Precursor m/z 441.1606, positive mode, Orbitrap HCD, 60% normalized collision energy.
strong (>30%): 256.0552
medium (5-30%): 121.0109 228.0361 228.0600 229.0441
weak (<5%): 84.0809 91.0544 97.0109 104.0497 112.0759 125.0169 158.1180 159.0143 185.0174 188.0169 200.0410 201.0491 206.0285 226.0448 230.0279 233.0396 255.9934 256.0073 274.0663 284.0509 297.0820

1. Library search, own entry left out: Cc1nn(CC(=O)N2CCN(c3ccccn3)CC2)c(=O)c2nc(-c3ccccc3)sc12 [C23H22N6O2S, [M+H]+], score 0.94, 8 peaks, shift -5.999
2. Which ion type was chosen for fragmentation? [M+H]+
3. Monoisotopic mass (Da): 440.1518
4. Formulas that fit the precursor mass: C11H27ClF2N8O4S (+0.2 ppm), C15H28ClF3N2O7 (-0.9 ppm), C22H24N4O4S (+3.4 ppm); 123 CHNOPSFCl formulas within 5 ppm
5. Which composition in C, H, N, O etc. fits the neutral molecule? C22H24N4O4S
6. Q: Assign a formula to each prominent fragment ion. 256.0552 C13H10N3OS+; 228.0600 C12H10N3S+; 158.1180 C8H16NO2+; 112.0759 C6H10NO+
7. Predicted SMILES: CCOC(=O)C1CCN(C(=O)Cn2nc(C)c3sc(-c4ccccc4)nc3c2=O)CC1
8. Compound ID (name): ETHYL 1-(2-{7-METHYL-4-OXO-2-PHENYL-4H,5H-[1,3]THIAZOLO[4,5-D]PYRIDAZIN-5-YL}ACETYL)PIPERIDINE-4-CARBOXYLATE
